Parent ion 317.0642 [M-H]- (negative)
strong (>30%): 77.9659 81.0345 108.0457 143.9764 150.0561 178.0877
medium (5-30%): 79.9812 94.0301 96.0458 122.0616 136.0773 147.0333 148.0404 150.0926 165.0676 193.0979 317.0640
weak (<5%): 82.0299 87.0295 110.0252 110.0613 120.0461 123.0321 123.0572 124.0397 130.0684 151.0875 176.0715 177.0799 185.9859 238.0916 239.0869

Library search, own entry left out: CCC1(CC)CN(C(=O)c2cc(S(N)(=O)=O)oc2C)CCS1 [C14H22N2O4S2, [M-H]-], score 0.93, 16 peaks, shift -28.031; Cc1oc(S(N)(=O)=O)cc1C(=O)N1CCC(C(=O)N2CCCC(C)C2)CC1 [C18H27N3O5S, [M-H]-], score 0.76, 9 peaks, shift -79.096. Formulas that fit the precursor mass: C12H18N2O4S2 (+2.1 ppm), C11H14N2O9 (+4.9 ppm), C14H16F2O4S (-7.1 ppm); 80 CHNOPSFCl formulas within 10 ppm. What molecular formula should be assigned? C12H18N2O4S2. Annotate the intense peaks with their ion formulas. 178.0877 C10H12NO2-, 150.0561 C8H8NO2-, 77.9659 NO2S-. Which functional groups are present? amide, sulfonamide, thioether, furan. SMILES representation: CCC1CN(C(=O)c2cc(S(N)(=O)=O)oc2C)CCS1. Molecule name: 4-(2-ethylthiomorpholine-4-carbonyl)-5-methylfuran-2-sulfonamide. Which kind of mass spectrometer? Bruker timsTOF Pro 2. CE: 40 eV. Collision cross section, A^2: 177.9.
